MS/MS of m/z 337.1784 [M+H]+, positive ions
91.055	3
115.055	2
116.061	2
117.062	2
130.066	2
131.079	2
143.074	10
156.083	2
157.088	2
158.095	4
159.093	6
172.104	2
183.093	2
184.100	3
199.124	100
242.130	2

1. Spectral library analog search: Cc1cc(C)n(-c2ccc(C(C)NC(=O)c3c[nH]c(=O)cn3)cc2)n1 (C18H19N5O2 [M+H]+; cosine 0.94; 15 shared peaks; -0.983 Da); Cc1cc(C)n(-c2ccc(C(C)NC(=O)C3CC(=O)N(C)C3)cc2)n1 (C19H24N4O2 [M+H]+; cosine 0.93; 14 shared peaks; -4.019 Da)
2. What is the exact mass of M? 336.1699
3. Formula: C18H20N6O
4. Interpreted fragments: 199.124 C13H15N2+, 184.100 C12H12N2+, 159.093 C10H11N2+
5. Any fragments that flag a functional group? 91.055 = benzyl/tropylium
6. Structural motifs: amide; benzene ring; pyrazole
7. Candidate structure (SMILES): Cc1cc(C)n(-c2ccc(C(C)NC(=O)c3nccnc3N)cc2)n1
8. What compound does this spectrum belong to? 3-amino-N-{1-[4-(3,5-dimethyl-1H-pyrazol-1-yl)phenyl]ethyl}pyrazine-2-carboxamide
9. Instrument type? Bruker timsTOF Pro 2
10. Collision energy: 20/40/60 eV combined
